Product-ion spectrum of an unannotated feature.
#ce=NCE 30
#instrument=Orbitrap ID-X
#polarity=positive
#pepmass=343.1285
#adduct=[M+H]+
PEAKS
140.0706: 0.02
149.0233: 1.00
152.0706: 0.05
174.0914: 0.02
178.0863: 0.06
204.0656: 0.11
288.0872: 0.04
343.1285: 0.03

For [M+H]+ the neutral molecule weighs 343.1285 - 1.0073 = 342.1212.
36 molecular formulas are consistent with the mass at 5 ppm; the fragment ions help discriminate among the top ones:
C18H18N2O5 -1.0 ppm, 100%
C13H19ClN6O3 +1.5 ppm, 97%
C11H18N8O3S -3.0 ppm, 100%
Parsimony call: C18H18N2O5 (-1.0 ppm, RDBE 11) beats C11H18N8O3S, which covers the fragments equally but needs more heteroatom kinds.
Key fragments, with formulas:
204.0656 C11H10NO3+, loss of C7H9NO2
178.0863 C10H12NO2+, loss of C8H7NO3
152.0706 C8H10NO2+, loss of C10H9NO3
149.0233 C8H5O3+, loss of C10H14N2O2
Pieces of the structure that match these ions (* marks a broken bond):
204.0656 *C1CN(C(=O)c2ccc3c(c2)OCO3)C1
178.0863 *CC(C*)Oc1cc(C)n(C)c(=O)c1
152.0706 *C(*)Oc1cc(C)n(C)c(=O)c1
149.0233 *C(=O)c1ccc2c(c1)OCO2
What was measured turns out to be Cc1cc(OC2CN(C(=O)c3ccc4c(c3)OCO4)C2)cc(=O)n1C, i.e. C18H18N2O5.
Some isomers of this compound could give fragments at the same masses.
